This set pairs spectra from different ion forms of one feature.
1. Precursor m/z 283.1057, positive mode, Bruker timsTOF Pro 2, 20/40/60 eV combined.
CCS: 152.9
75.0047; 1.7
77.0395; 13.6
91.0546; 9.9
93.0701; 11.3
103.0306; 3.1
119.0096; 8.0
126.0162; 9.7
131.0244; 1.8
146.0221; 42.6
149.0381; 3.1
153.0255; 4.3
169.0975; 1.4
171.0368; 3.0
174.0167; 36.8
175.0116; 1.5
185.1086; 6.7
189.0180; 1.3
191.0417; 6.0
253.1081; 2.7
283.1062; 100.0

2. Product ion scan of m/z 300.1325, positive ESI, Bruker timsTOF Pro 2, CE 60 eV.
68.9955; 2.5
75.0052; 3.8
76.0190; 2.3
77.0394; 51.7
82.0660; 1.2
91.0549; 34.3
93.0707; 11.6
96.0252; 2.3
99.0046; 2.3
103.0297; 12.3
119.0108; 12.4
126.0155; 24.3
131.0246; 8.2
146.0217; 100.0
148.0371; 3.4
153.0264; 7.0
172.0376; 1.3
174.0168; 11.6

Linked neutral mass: 299.1250 from 283.1057 as [M+H-NH3]+, 299.1252 from 300.1325 as [M+H]+
Question: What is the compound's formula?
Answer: C14H16F3N3O
Question: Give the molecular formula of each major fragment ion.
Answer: from the [M+H-NH3]+ precursor, 174.0167 C7H3F3NO+, 153.0255 C7H3F2N2+, 146.0221 C6H3F3N+, 93.0701 C7H9+, 91.0546 C7H7+
Question: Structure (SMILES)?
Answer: NCC12CCC(CC1)N2C(=O)c1cnccc1C(F)(F)F
Question: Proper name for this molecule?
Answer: 1-{7-[4-(trifluoromethyl)pyridine-3-carbonyl]-7-azabicyclo[2.2.1]heptan-1-yl}methanamine
